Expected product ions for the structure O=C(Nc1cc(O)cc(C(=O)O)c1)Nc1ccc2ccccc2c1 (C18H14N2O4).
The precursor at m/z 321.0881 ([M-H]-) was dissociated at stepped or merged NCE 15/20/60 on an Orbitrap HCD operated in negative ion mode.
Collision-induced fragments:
LARGE (over 30%) | 152.0350 [C7H6NO3-]
MEDIUM (5 to 30%) | 321.0869 [C18H13N2O4-]; 178.0142 [C8H4NO4-]; 108.0451 [C6H6NO-]; 67.0184; 66.0344
SMALL (up to 5%) | 142.0658 [C10H8N-]; 134.0247 [C7H4NO2-]; 91.0185 [C6H3O-]; 65.0392 [C5H5-]; 44.9978 [CHO2-]; 41.9981 [CNO-]
